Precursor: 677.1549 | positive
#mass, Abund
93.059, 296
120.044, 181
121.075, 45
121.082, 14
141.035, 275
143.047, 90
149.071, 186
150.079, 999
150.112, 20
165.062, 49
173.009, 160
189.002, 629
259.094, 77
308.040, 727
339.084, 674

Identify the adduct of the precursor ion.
[2M+H]+
MONOISOTOPIC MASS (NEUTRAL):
338.0737
Formula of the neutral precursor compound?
C15H15FN2O4S
What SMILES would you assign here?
CNC(=O)c1cccc(NS(=O)(=O)c2ccc(OC)cc2F)c1
Which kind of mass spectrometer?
Bruker timsTOF Pro 2
CE:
60 eV
Collision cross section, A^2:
244.4
